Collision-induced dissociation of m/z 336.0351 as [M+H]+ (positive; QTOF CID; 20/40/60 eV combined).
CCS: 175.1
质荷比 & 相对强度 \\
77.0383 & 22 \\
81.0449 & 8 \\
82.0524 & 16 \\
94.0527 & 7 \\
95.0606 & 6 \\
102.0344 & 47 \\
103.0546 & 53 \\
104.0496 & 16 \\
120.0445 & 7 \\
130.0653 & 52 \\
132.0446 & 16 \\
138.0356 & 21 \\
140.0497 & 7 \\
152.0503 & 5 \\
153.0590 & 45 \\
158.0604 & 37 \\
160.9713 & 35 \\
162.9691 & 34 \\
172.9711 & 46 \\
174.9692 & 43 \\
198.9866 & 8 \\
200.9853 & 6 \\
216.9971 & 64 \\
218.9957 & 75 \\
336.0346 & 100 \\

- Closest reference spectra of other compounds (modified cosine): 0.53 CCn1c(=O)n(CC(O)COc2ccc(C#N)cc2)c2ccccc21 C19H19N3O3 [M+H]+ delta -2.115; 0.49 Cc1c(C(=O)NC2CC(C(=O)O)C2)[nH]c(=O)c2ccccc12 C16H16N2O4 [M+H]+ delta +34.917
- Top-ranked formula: C14H14BrN3O2
- Annotate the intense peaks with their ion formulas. 216.9971 C7H10BrN2O+; 130.0653 C9H8N+; 103.0546 C8H7+
- From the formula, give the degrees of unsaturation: 9
- Substructure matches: alcohol, nitrile, benzene ring, pyrazole, aryl bromide
- SMILES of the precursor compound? Cc1nn(CC(O)COc2ccc(C#N)cc2)cc1Br
